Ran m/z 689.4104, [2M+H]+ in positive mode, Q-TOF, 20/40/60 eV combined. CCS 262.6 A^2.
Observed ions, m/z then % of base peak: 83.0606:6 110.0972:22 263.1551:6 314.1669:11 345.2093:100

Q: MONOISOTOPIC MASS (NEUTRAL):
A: 344.2012
Q: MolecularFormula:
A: C19H25FN4O
Q: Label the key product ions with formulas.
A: 263.1551 C15H20FN2O+; 110.0972 C7H12N+; 83.0606 C4H7N2+
Q: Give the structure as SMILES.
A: CN1CCCC(CNC(=O)Cc2ccccc2F)C1c1cncn1C
